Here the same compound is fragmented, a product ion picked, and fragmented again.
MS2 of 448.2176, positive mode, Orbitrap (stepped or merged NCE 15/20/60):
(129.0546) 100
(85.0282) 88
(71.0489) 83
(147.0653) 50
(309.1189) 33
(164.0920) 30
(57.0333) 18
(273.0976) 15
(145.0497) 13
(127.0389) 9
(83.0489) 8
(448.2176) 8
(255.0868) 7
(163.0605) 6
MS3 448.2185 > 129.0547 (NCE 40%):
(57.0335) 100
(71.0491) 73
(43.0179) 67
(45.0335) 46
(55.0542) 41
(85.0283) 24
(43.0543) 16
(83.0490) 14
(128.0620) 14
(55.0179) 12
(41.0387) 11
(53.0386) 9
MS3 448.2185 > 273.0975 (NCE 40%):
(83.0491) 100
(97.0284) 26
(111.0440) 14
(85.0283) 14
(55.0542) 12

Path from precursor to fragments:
C20H34NO10+ -(C14H25NO7)-> C6H9O3+
C20H34NO10+ -(C8H17NO3)-> C12H17O7+
{"adduct": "[M+NH4]+", "formula": "C20H30O10", "class": "Organic oxygen compounds > Organooxygen compounds > Carbohydrates and carbohydrate conjugates", "name": "2-Phenylethyl D-rutinoside", "smiles": "CC1OC(OCC2OC(OCCc3ccccc3)C(O)C(O)C2O)C(O)C(O)C1O", "reported_from": "Atractylodes lancea, Atractylodes japonica"}
